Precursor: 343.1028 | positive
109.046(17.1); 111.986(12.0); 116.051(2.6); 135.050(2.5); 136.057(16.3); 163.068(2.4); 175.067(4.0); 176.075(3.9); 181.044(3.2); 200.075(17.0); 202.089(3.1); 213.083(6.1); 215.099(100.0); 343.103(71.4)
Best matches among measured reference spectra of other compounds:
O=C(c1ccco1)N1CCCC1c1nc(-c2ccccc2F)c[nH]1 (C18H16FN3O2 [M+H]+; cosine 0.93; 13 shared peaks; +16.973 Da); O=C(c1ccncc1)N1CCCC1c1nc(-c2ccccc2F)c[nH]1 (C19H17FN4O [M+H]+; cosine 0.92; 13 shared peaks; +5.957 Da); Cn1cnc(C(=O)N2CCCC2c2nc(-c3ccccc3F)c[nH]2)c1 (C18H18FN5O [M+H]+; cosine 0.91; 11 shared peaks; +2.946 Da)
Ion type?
[M+H]+
Write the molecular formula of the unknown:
C17H15FN4OS
Determine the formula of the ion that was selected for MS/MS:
C17H16FN4OS+
Major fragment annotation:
215.099 C13H12FN2+; 213.083 C13H10FN2+; 200.075 C12H9FN2+; 111.986 C4H2NOS+; 109.046 C7H6F+
Any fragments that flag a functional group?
109.046 = fluorobenzyl
What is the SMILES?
O=C(c1cscn1)N1CCCC1c1nc(-c2ccccc2F)c[nH]1
Which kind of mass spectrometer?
Bruker timsTOF Pro 2
Collision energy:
stepped 20/40/60 eV
CCS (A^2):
178.4
